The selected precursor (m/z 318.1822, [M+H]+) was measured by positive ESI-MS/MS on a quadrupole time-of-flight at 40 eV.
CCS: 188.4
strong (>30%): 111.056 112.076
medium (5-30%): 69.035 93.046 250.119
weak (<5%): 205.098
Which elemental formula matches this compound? C17H23N3O3. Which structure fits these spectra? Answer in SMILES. CC1CC(=O)NC(C(=O)Nc2ccc(OC3CCCC3)nc2)C1. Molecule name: (2S,4S)-N-[6-(cyclopentyloxy)pyridin-3-yl]-4-methyl-6-oxopiperidine-2-carboxamide.
